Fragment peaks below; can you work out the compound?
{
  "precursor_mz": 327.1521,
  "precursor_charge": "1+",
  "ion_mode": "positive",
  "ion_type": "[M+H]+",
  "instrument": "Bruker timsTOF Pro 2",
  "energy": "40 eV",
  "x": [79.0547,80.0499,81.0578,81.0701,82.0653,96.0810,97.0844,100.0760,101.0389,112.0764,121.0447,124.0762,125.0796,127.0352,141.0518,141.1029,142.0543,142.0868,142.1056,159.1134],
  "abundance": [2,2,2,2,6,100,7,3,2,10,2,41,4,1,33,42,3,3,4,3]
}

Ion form [M+H]+; neutral M computed as 327.1521 - 1.0073 = 326.1448.
Elemental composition C16H20F2N2O3 (+1.9 ppm, RDBE 7), picked from 42 formulas within 10 ppm.
Interpretation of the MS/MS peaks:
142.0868 C7H12NO2+, loss of C9H9F2NO
141.1029 C7H13N2O+, loss of C9H8F2O2
141.0518 C8H7F2+, loss of C8H14N2O3
124.0762 C7H10NO+, loss of C9H11F2NO2
112.0764 C6H10NO+, loss of C10H11F2NO2
96.0810 C6H10N+, loss of C10H11F2NO3
82.0653 C5H8N+, loss of C11H13F2NO3
Substructures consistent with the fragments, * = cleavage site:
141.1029 *N1CCCC(*)(CC(N)=O)C1
141.0518 *CCc1cccc(F)c1F
112.0764 *CC1(O)CCCN(*)C1
Solution: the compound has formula C16H20F2N2O3 and SMILES NC(=O)CC1(O)CCCN(C(=O)CCc2cccc(F)c2F)C1.
Alternative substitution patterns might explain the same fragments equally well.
